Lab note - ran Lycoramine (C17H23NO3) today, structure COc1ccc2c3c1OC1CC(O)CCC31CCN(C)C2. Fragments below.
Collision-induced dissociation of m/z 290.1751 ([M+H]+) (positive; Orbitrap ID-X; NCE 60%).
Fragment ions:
**large (over 30%)** 189.091; 44.049; 215.107; 172.088
**medium (5 to 30%)** 187.112; 155.085; 159.080; 145.065
